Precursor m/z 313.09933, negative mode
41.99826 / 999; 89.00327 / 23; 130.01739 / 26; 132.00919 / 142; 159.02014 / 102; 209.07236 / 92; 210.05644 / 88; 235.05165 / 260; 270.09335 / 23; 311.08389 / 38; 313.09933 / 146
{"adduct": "[M-H]-", "formula": "C20H14N2O2", "neutral_losses": "C6H6 (benzene) to 235.05165, C7H4O (a benzoyl unit) to 209.07236", "diagnostic_ions": "41.99826 = cyanate", "smiles": "O=C(Nc1ccc2nc(-c3ccccc3)oc2c1)c1ccccc1", "instrument": "Orbitrap ID-X", "collision_energy": "60% (normalized)"}
